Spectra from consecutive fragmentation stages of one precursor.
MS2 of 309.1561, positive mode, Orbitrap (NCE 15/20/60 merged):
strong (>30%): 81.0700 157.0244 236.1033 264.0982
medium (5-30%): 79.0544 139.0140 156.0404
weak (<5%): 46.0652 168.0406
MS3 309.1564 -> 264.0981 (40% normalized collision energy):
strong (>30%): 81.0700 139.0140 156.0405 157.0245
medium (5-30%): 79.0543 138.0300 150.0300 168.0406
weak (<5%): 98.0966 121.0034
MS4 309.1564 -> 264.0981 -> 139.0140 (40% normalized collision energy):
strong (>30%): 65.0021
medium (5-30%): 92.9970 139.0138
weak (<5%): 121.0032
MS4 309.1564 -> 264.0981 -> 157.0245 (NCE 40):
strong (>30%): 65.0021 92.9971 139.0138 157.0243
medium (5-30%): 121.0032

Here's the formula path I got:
C14H21N4O4+ -(C2H7N)-> C12H14N3O4+ -(C7H11NO)-> C5H3N2O3+
1. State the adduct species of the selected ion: [M+H]+
2. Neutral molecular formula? C14H20N4O4
3. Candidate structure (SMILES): CN(C)C(=O)C1(CNC(=O)c2cc(C(=O)O)[nH]n2)CCCC1
